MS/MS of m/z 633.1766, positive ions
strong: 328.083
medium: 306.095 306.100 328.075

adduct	[2M+Na]+
formula	C13H12FN5O3
rdbe	10
instrument	Bruker timsTOF Pro 2
collision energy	40 eV
ccs	226.1
